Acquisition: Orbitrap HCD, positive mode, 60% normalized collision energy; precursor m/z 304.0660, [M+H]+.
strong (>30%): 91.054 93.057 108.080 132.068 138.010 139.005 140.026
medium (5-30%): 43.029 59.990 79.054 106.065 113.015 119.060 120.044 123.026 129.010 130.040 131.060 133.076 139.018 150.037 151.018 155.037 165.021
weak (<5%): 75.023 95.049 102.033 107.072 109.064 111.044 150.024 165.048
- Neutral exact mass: 303.0597
- Hallmark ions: 91.054 = benzyl/tropylium
- What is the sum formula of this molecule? C15H14ClN3S
- Ring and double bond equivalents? 10
- Which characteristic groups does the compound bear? aniline nitrogen, benzene ring, aryl chloride
- Which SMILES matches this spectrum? Cc1ccc(NC(=S)NN=Cc2ccccc2Cl)cc1
